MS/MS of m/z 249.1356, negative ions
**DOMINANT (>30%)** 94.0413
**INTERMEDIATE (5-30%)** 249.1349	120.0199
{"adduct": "[M-H]-", "formula": "C12H18N4O2", "rdbe": "6", "smiles": "CC(C)(O)C1CCCN1C(=O)Nc1cccnn1", "name": "2-(2-hydroxypropan-2-yl)-N-(pyridazin-3-yl)pyrrolidine-1-carboxamide", "instrument": "Bruker timsTOF Pro 2", "collision_energy": "20/40/60 eV combined", "ccs": "160.0"}
